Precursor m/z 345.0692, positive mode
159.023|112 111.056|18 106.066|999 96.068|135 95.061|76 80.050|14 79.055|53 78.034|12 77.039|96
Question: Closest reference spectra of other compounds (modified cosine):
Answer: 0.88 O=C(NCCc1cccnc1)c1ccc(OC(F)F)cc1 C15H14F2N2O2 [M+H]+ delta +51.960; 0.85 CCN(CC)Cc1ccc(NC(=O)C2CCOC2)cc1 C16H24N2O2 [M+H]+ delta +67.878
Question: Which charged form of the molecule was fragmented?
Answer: [M+H]+
Question: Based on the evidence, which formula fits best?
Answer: C12H16N4O4S2
Question: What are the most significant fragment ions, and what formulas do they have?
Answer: 159.023 C5H7N2O2S+; 106.066 C7H8N+; 96.068 C5H8N2+; 95.061 C5H7N2+; 77.039 C6H5+
Question: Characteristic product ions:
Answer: 77.039 = phenyl
Question: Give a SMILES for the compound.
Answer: c1cc(CS(N)(=O)=O)ccc1NS(=O)(=O)c1c(C)n[nH]c1C
Question: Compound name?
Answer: 3,5-dimethyl-N-[4-(sulfamoylmethyl)phenyl]-1H-pyrazole-4-sulfonamide
Question: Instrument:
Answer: Bruker timsTOF Pro 2
Question: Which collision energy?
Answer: 60 eV
Question: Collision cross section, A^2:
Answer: 164.4
